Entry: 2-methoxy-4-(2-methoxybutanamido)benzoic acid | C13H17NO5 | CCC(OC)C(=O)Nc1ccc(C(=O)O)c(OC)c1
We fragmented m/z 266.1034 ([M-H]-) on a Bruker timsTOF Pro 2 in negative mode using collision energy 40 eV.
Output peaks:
# MAJOR
134.024 [C7H4NO2-]
# MODERATE
178.015 [C8H4NO4-]	122.061 [C7H8NO-]	107.038 [C6H5NO-]
# MINOR
190.087 [C11H12NO2-]	174.057 [C10H8NO2-]	91.019 [C6H3O-]
CCS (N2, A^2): 164.2
